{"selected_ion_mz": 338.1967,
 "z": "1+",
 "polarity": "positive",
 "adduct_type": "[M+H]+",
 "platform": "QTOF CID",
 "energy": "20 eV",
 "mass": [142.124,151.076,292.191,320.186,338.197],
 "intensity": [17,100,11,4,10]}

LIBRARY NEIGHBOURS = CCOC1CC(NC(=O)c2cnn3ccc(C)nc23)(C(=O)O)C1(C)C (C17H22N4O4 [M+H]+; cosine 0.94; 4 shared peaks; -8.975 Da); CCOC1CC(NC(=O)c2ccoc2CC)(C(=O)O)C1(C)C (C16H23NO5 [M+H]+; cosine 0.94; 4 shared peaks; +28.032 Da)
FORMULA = C18H27NO5
SMILES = CCOC1CC(NC(=O)c2cc(C(C)C)oc2C)(C(=O)O)C1(C)C
